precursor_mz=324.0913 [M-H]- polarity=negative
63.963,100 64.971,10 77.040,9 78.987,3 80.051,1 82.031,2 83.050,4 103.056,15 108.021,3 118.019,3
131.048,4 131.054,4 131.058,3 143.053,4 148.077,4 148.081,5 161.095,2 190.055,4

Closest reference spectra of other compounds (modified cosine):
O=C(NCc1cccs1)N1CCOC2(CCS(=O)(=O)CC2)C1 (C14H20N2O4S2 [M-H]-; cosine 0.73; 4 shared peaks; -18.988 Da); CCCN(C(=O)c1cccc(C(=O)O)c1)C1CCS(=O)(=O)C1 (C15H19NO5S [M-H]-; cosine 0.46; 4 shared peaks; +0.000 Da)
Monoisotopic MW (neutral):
325.0984
What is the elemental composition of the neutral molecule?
C15H19NO5S
Neutral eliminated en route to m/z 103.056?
C7H11NO5S
Write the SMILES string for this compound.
O=C(CCc1ccc(C(=O)O)cc1)NC1CCS(=O)(=O)CC1
Instrument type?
Bruker timsTOF Pro 2
Energy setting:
60 eV
Collision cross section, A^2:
174.7
